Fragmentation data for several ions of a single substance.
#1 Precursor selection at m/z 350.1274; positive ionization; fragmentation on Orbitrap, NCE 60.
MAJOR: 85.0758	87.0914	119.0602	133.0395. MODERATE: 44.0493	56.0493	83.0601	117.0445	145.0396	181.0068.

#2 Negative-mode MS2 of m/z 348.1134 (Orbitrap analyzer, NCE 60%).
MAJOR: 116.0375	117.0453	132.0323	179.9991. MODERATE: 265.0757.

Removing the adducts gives 349.1201 from 350.1274 as [M+H]+, 349.1207 from 348.1134 as [M-H]-.
{"formula": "C15H19N5O3S", "fragments": "from the [M-H]- precursor, 265.0757 C11H13N4O2S-; 117.0453 C7H5N2-; 116.0375 C7H4N2-", "smiles": "C=CCNC(=O)N1CCN(S(=O)(=O)c2c[nH]c3ncccc23)CC1"}
